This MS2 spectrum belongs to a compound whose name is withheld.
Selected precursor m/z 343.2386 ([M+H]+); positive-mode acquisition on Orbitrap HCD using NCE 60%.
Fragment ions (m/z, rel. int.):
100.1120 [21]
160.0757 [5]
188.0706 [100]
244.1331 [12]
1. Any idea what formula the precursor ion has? C21H31N2O2+
2. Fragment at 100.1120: C6H14N+
3. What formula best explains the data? C21H30N2O2
4. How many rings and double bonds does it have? 8
5. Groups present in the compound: tertiary amine, benzene ring, pyridine, piperidine
6. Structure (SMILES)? Cc1[nH]c2ccc(OCC(C)C)cc2c(=O)c1CN1CCC(C)CC1
